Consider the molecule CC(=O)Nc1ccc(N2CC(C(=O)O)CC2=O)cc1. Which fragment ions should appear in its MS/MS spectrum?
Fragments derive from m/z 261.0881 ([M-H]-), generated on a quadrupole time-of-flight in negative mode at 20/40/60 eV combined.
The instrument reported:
         m/z      rel_int
     99.0082           33
    105.0447            6
    106.0518            4
    133.0404           36
    149.0716           14
    161.0716            7
    175.0513          100
    217.0984           93
    231.0769           14
    261.0869           30
Ion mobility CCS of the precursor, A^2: 189.9
